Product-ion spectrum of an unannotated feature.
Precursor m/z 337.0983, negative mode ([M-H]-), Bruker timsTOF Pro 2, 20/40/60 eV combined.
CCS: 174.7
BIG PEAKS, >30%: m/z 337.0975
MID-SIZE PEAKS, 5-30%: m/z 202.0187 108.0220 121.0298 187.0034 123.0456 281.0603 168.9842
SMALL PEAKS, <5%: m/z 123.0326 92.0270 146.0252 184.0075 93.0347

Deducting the [M-H]- adduct from the precursor gives 337.0983 + 1.0073 = 338.1056 Da.
The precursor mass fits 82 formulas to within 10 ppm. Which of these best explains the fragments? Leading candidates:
C13H16FN6O2P -0.2 ppm, 100%
C9H13F3N8O3 -2.1 ppm, 94%
C14H18N4O4S +2.1 ppm, 100%
C12H20F2N4OS2 +2.7 ppm, 100%
C9H16ClF5N6 +3.1 ppm, 97%
Tied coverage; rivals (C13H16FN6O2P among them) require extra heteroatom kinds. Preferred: C14H18N4O4S, +2.1 ppm, RDBE 8.
Here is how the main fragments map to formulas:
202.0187 C7H8NO4S-, loss of C7H9N3
184.0075 C7H6NO3S-, loss of C7H11N3O
123.0456 C7H7O2-, loss of C7H10N4O2S
121.0298 C7H5O2-, loss of C7H12N4O2S
92.0270 C4H2N3-, loss of C10H15NO4S
Identification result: N-[(1-cyclobutyl-1H-1,2,3-triazol-4-yl)methyl]-2-hydroxy-6-methoxybenzene-1-sulfonamide (C14H18N4O4S) with SMILES COc1cccc(O)c1S(=O)(=O)NCc1cn(C2CCC2)nn1.
